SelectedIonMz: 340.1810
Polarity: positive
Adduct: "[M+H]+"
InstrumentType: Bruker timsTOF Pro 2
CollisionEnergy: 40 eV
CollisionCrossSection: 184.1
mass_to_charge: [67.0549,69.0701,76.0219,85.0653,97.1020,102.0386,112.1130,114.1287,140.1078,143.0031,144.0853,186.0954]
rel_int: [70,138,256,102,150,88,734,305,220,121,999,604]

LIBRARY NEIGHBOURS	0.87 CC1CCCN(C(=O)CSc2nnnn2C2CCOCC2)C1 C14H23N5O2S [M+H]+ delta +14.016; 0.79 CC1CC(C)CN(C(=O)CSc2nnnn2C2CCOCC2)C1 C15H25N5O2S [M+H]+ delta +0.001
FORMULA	C15H25N5O2S
PRECURSOR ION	C15H26N5O2S+
SMILES	CC1CCCC(C)N1C(=O)CSc1nnnn1C1CCOCC1
